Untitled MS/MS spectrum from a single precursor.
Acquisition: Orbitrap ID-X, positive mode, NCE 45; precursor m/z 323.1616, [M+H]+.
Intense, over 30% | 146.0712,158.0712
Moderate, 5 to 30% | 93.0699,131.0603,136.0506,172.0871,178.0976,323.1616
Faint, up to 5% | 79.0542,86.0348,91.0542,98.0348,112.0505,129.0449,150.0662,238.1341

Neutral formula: C17H18N6O
Output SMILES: O=c1[nH]nc(C2C(C3CC3)CCN2c2ncnc3ccccc23)[nH]1
